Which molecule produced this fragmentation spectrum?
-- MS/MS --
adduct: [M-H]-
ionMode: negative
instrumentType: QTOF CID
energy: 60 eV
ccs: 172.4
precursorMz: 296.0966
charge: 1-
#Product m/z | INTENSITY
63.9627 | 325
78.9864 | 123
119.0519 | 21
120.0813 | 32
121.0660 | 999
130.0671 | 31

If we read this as [M-H]-, the neutral should be 296.0966 + 1.0073 = 297.1039 Da.
32 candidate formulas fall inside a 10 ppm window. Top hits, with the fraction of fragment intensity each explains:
C14H19NO4S +1.3 ppm, 100%
C11H20FNO5S -2.5 ppm, 100%
C8H20N5O3PS +4.8 ppm, 100%
C12H18F3NO2S +9.6 ppm, 100%
Tie-break: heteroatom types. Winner C14H19NO4S (+1.3 ppm, RDBE 6); runner-up C11H20FNO5S needs more element kinds.
So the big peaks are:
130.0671 C9H8N-, loss of C5H10O4S
121.0660 C8H9O-, loss of C6H9NO3S
120.0813 C8H10N-, loss of C6H8O4S
78.9864 CH3O2S-, loss of C13H15NO2
63.9627 O2S-, loss of C14H18NO2
Cleavage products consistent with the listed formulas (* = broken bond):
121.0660 *Oc1ccc(C)cc1C
The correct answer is 2-(2,4-dimethylphenoxy)-N-(1,1-dioxo-1lambda6-thiolan-3-yl)acetamide, C14H19NO4S, SMILES Cc1ccc(OCC(=O)NC2CCS(=O)(=O)C2)c(C)c1.
